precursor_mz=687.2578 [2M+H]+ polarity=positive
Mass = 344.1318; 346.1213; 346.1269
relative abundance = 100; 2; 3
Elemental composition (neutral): C19H21NO3S. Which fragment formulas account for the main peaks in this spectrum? 344.1318 C19H22NO3S+. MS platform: Bruker timsTOF Pro 2. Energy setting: 20 eV. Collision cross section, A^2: 252.6.
